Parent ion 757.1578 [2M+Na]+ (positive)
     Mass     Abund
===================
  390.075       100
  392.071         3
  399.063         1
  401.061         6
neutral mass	367.0838
formula	C15H17N3O6S
instrument	Bruker timsTOF Pro 2
collision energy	40 eV
ccs	253.2
